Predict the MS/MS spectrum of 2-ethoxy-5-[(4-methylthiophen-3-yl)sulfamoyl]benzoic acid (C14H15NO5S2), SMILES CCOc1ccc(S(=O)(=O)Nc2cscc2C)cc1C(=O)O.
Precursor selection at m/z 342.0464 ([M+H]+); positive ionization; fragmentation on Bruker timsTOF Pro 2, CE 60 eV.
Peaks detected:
strong (>30%): 137.023 112.022 85.011 81.034
medium (5-30%): 135.008 121.028 120.021 119.013 109.029 107.013 94.995 92.025 91.055 91.018 80.050 79.018 78.034 72.998 68.050
weak (<5%): 166.981
CCS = 179.5
